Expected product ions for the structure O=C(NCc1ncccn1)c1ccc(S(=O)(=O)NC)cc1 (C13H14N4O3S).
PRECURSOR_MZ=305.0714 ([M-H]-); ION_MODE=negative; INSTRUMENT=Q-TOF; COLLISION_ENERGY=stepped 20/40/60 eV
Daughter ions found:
106.0667 22 C7H8N-
134.0356 9 C6H4N3O-
134.0610 2 C8H8NO-
148.0640 6
241.1098 78
305.0718 100 C13H13N4O3S-
CCS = 180.2
